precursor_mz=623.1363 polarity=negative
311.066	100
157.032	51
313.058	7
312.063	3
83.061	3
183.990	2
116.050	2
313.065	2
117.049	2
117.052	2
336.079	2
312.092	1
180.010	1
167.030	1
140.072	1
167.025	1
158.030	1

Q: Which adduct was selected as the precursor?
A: [2M-H]-
Q: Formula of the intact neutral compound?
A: C12H16N4O2S2
Q: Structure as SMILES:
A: CCCn1c(O)nnc1SCC(=O)NCc1cccs1
Q: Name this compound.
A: 2-[(5-hydroxy-4-propyl-4H-1,2,4-triazol-3-yl)sulfanyl]-N-[(thiophen-2-yl)methyl]acetamide
Q: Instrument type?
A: Bruker timsTOF Pro 2
Q: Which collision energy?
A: 20/40/60 eV combined
Q: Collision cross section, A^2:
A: 234.1
